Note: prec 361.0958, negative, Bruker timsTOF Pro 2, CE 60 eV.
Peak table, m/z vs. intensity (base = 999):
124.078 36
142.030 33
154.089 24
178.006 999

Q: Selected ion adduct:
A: [M-H]-
Q: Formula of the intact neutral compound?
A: C18H19ClN2O4
Q: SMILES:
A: O=C(COc1ccc(Cl)c2cccnc12)NC1CCC(C(=O)O)CC1
